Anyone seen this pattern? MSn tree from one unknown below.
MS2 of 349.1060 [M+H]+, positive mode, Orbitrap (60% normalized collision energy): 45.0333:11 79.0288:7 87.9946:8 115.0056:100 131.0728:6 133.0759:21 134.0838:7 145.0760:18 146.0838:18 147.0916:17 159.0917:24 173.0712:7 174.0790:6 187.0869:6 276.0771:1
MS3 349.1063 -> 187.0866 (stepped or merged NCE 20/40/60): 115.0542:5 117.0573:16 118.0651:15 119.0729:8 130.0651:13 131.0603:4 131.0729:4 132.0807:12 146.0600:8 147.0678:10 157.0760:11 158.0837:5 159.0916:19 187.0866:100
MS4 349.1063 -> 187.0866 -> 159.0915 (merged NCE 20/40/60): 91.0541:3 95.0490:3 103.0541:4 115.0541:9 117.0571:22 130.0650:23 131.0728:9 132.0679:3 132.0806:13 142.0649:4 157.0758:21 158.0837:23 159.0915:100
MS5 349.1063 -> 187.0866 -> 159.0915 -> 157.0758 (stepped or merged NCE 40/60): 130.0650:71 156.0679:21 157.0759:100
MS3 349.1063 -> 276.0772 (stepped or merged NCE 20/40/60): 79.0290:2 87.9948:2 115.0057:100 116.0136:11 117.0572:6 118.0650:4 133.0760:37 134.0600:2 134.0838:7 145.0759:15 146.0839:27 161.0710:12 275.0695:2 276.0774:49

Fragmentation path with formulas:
C16H18ClN4O3+ -(C5H7ClN2O2)-> C11H11N2O+ -(CO)-> C10H11N2+ -(H2)-> C10H9N2+
Formula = C16H17ClN4O3
Smiles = COCC(=O)N1CCc2cc(NC(=O)Cn3cc(Cl)cn3)ccc21
